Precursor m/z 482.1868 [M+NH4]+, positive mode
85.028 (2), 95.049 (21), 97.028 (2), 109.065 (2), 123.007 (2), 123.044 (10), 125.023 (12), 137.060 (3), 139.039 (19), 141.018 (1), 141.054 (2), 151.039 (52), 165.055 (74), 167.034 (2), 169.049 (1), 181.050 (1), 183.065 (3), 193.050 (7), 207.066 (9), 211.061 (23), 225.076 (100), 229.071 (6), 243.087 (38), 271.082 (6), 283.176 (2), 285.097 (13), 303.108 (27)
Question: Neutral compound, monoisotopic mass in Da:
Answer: 464.1530
Question: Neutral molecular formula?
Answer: C19H28O13
Question: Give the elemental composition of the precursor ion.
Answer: C19H32NO13+
Question: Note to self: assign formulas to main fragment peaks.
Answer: 225.076 C11H13O5+, 165.055 C9H9O3+, 151.039 C8H7O3+
Question: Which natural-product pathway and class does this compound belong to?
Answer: Terpenoids / Monoterpenoids / Secoiridoid monoterpenoids
Question: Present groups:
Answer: carboxylic acid; ester; alcohol; methoxy; glycoside
Question: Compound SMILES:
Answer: COC(=O)C1=COC(OC2OC(CO)C(O)C(O)C2O)C(C(C)OC(C)=O)C1CC(=O)O
Question: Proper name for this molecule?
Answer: Diderroside
Question: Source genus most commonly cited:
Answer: Calycophyllum
Question: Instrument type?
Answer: Orbitrap ID-X
Question: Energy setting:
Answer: merged NCE 15/20/60
